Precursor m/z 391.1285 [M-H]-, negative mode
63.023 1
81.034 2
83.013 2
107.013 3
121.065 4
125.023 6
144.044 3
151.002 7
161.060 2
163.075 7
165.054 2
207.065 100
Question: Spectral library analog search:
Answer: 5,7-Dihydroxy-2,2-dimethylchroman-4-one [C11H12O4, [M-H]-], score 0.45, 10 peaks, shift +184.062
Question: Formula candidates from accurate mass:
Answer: C11H24F3N6O2PS (-3.4 ppm), C22H20N2O5 (-3.7 ppm), C18H24N4O2S2 (+4.4 ppm); 79 CHNOPSFCl formulas within 5 ppm
Question: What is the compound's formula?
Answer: C22H20N2O5
Question: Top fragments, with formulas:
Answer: 207.065 C11H11O4-; 163.075 C10H11O2-; 151.002 C7H3O4-
Question: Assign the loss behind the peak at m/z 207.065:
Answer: C11H8N2O
Question: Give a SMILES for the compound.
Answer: c1ccc2ncccc2c1NC(=O)COc1cc(O)c2c(c1)OC(C)(C)CC2=O
Question: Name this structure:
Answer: 2-[(5-hydroxy-2,2-dimethyl-4-oxo-3,4-dihydro-2H-chromen-7-yl)oxy]-N-(5-quinolinyl)acetamide
Question: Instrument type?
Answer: Orbitrap ID-X
Question: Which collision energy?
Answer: 60% (normalized)
